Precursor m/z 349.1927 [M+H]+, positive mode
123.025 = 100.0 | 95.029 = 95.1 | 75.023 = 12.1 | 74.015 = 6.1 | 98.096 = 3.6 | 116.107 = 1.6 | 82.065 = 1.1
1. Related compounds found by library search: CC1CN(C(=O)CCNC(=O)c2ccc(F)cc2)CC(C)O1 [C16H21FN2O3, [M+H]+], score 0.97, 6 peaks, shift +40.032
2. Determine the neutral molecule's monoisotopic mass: 348.1849
3. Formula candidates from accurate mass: C19H25FN2O3 (+1.4 ppm), C14H26ClFN6O (+3.9 ppm), C12H22F2N8O2 (+5.9 ppm), C17H33O3PS (-9.7 ppm); 40 CHNOPSFCl formulas within 10 ppm
4. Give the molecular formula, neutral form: C19H25FN2O3
5. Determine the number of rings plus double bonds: 8
6. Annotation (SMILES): CC1CN(C(=O)C2CCN(C(=O)c3ccc(F)cc3)CC2)CC(C)O1
7. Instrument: Bruker timsTOF Pro 2
8. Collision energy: 60 eV
9. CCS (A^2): 185.3
